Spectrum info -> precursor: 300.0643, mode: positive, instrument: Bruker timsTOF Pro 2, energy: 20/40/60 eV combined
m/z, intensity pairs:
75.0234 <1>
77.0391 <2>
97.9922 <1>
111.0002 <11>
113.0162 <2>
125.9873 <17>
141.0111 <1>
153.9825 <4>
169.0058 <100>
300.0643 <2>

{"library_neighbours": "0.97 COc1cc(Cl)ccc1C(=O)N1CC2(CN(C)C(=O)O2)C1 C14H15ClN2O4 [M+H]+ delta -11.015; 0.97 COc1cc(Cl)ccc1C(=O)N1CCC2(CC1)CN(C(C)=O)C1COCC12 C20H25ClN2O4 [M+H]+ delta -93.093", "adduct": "[M+H]+", "candidate_formulas": "C9H15FNO7P (0.0 ppm), C6H13F4N3O4S (+2.5 ppm), C13H14ClNO5 (+3.3 ppm), C10H16F2NO3PS (+4.6 ppm), C12H15ClN3O2P (-6.7 ppm); 53 CHNOPSFCl formulas within 10 ppm", "formula": "C13H14ClNO5", "fragments": "169.0058 C8H6ClO2+; 153.9825 C7H3ClO2+; 125.9873 C6H3ClO+; 111.0002 C6H4Cl+", "rdbe": "7", "smiles": "COc1cc(Cl)ccc1C(=O)N1CCOC(C(=O)O)C1", "name": "4-(4-chloro-2-methoxybenzoyl)morpholine-2-carboxylic acid"}
